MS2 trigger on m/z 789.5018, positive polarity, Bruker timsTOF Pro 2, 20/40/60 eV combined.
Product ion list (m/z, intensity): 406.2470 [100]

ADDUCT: [2M+Na]+
NEUTRAL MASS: 383.2573
FORMULA: C23H33N3O2
